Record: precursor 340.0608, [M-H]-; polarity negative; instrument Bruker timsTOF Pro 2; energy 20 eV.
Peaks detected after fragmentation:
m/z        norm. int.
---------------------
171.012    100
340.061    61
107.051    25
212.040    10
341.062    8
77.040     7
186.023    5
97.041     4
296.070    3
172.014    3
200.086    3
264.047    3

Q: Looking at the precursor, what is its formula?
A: C13H14N3O6S-
Q: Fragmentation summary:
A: 296.070 C12H14N3O4S-; 212.040 C9H10NO3S-; 186.023 C7H8NO3S-; 171.012 C7H7O3S-; 107.051 C7H7O-; 97.041 C4H5N2O-; 77.040 C6H5-
Q: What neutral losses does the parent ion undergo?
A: CO2 (carbon dioxide) to 296.070
Q: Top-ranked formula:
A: C13H15N3O6S
Q: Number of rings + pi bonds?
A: 8
Q: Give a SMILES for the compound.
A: S(=O)(=O)(NCCc1nc(C)no1)c1ccc(C(=O)O)cc1OC
Q: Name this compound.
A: 3-methoxy-4-{[2-(3-methyl-1,2,4-oxadiazol-5-yl)ethyl]sulfamoyl}benzoic acid
